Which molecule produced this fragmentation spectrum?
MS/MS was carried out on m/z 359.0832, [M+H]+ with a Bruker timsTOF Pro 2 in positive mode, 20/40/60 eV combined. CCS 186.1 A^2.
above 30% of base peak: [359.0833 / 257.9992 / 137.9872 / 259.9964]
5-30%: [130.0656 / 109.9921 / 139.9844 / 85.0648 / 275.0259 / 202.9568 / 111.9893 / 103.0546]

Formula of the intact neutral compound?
C15H19ClN2O4S
Suggested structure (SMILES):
O=C(NCC1CCCO1)c1ccc(Cl)c(S(=O)(=O)NC2CC2)c1
